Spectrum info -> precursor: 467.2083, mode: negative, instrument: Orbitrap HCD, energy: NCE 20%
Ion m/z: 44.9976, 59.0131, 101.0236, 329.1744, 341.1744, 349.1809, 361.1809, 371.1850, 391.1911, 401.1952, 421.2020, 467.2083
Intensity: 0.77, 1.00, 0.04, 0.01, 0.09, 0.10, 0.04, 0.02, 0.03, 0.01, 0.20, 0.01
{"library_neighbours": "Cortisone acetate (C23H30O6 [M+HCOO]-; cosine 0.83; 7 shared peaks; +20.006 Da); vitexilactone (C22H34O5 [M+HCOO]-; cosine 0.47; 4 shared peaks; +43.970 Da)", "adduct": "[M+HCOO]-", "neutral_mass": "422.2105", "formula": "C23H31FO6", "class": "Steroids and steroid derivatives / Pregnane steroids", "name": "Fludrocortisone acetate", "smiles": "CC(=O)OCC(=O)C1(O)CCC2C3CCC4=CC(=O)CCC4(C)C3(F)C(O)CC21C"}
